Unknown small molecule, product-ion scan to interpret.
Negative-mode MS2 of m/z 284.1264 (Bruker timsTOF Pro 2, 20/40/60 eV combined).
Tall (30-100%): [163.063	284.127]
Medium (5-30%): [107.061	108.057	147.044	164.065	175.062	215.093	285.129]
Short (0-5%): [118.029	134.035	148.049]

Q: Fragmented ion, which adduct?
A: [M-H]-
Q: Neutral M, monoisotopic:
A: 285.1338
Q: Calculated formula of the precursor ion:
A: C13H14N7O-
Q: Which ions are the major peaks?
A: 215.093 C11H11N4O-, 175.062 C8H7N4O-, 163.063 C7H7N4O-, 134.035 C6H4N3O-, 108.057 C5H6N3-, 107.061 C6H7N2-
Q: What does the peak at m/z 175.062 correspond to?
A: C8H7N4O-
Q: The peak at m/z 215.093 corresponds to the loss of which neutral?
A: C2H3N3
Q: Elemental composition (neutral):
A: C13H15N7O
Q: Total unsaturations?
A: 10
Q: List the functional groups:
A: tertiary amine; pyrrolidine; pyrazole; pyrimidine
Q: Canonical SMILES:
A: O=c1cc(CN2CCCC2c2ncn[nH]2)[nH]c2ccnn12
